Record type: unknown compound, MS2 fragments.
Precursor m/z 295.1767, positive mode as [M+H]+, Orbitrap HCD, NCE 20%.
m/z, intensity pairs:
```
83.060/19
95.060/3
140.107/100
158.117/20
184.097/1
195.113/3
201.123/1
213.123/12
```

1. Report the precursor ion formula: C14H23N4O3+
2. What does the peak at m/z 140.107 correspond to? C8H14NO+
3. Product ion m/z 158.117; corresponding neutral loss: C6H7N3O
4. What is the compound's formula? C14H22N4O3
5. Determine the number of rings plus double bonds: 6
6. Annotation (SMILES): Cc1[nH]ncc1CNC(=O)N1CCCCC1CCC(=O)O
